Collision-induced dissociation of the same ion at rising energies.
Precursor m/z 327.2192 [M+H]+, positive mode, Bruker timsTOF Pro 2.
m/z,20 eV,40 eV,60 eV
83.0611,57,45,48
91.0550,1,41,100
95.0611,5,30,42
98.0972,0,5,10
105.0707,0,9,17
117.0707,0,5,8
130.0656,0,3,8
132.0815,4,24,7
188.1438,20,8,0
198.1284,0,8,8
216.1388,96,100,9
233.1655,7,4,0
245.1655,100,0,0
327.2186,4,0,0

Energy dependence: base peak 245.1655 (C15H21N2O+) at low CE -> 91.0550 (C7H7+) at high CE.
fragments: 245.1655 C15H21N2O+; 216.1388 C14H18NO+; 188.1438 C13H18N+; 132.0815 C9H10N+; 105.0707 C8H9+; 98.0972 C6H12N+; 95.0611 C5H7N2+; 91.0550 C7H7+
formula: C19H26N4O
smiles: Cc1n[nH]cc1CNC(=O)N1CCC(C)(C)C(c2ccccc2)C1
name: 4,4-dimethyl-N-[(3-methyl-1H-pyrazol-4-yl)methyl]-3-phenylpiperidine-1-carboxamide
